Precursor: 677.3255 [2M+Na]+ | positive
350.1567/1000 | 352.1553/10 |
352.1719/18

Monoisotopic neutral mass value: 327.1671. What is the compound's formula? C15H20F3N5. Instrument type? Bruker timsTOF Pro 2. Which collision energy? 20 eV. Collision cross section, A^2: 239.3.
